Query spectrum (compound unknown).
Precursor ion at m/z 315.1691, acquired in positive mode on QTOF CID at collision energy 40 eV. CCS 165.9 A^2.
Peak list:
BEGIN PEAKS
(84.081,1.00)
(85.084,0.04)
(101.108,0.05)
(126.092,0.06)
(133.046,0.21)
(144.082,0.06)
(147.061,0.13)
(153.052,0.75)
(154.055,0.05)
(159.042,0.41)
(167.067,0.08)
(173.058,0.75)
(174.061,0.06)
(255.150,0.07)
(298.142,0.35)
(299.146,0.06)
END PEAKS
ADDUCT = [M+H]+
FORMULA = C16H21F3N2O
SMILES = CC(CC(=O)N1CCCC1CN)c1ccccc1C(F)(F)F
